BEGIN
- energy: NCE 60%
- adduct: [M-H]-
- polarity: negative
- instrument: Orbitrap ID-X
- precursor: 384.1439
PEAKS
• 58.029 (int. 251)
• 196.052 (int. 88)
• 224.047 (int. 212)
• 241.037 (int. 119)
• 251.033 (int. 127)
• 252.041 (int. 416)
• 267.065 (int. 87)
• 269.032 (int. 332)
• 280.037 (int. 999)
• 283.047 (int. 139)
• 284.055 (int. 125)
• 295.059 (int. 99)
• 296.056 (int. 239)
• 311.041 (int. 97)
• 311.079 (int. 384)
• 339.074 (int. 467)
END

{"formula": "C21H23NO6", "smiles": "COc1c(O)cc2c(c1OC)-c1ccc(OC)c(=O)cc1C(NC(C)=O)CC2", "name": "3-Desmethylcolchicine"}
